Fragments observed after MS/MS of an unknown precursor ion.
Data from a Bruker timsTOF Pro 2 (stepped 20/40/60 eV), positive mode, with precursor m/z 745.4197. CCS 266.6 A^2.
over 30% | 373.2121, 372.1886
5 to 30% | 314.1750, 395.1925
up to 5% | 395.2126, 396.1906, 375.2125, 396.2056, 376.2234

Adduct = [2M+H]+
Precursor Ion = C42H57N4O8+
Formula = C21H28N2O4
Smiles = COc1cc(NC(=O)C23CC4CC(CC(NC(C)=O)(C4)C2)C3)cc(OC)c1
